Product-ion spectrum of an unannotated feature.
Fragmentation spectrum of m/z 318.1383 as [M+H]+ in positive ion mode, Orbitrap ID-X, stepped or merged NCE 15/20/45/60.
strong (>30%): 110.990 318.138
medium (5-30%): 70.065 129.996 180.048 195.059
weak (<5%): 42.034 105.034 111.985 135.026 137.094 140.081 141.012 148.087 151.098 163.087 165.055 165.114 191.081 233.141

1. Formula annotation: C15H19N5OS
2. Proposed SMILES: CN(C)c1cc(N2CCN(C(=O)c3cccs3)CC2)cnn1
